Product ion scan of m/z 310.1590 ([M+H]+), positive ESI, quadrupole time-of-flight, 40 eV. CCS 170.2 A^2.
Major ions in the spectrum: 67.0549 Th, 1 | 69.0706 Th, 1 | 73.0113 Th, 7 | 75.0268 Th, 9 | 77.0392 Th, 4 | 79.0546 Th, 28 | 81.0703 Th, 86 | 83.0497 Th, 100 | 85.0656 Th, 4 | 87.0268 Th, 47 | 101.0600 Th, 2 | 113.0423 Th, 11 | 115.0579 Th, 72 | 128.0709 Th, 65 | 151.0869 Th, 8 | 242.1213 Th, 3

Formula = C15H23N3O2S
Smiles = CCSC1(CNC(=O)C2OCCC2Cn2cccn2)CC1
